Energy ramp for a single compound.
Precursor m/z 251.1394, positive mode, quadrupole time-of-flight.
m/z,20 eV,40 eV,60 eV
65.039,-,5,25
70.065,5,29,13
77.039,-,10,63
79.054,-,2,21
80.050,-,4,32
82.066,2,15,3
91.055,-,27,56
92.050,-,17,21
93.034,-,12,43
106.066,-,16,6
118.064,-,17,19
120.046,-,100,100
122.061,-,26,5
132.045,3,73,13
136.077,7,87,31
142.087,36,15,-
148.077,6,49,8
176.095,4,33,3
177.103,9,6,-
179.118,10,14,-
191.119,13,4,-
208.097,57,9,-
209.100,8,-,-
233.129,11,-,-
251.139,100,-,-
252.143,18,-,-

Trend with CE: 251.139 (C13H19N2O3+) dominant early, 120.046 (C7H6NO+) dominant late.
adduct	[M+H]+
fragments	233.129 C13H17N2O2+; 208.097 C11H14NO3+; 191.119 C11H15N2O+; 179.118 C10H15N2O+; 176.095 C10H12N2O+; 148.077 C9H10NO+; 142.087 C7H12NO2+; 136.077 C8H10NO+
formula	C13H18N2O3
smiles	COCC(=O)N1CCN(c2ccccc2O)CC1
